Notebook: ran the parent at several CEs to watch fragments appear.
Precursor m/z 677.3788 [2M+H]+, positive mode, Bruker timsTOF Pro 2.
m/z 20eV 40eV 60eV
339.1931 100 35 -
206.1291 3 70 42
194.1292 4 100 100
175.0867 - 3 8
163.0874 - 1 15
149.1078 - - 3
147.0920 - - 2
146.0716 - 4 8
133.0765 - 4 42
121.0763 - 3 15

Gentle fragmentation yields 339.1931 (C18H23N6O+) as the main ion, while stronger fragmentation makes 194.1292 (C10H16N3O+) the main ion.
1. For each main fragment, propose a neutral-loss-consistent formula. 339.1931 C18H23N6O+, 206.1291 C11H16N3O+, 194.1292 C10H16N3O+, 163.0874 C9H11N2O+, 133.0765 C8H9N2+, 121.0763 C7H9N2+
2. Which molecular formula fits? C18H22N6O
3. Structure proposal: Cc1ccnc(NCC2CCC(=O)N(C)C2c2cnn(C)c2)c1C#N
